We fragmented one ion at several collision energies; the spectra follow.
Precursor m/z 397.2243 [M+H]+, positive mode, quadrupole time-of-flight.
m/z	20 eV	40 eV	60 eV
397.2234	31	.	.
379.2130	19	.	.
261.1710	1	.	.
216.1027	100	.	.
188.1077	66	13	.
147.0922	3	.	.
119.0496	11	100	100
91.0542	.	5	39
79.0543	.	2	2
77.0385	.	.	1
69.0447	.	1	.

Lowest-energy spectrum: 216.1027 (C13H14NO2+) on top. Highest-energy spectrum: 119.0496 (C8H7O+) on top.
Question: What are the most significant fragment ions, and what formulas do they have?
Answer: 379.2130 C22H27N4O2+, 216.1027 C13H14NO2+, 188.1077 C12H14NO+, 119.0496 C8H7O+, 91.0542 C7H7+
Question: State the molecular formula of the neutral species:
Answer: C22H28N4O3
Question: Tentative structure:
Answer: Cc1cccc(C(=O)N2CCCC2C(=O)NC2CC(Cn3cccn3)CC2O)c1
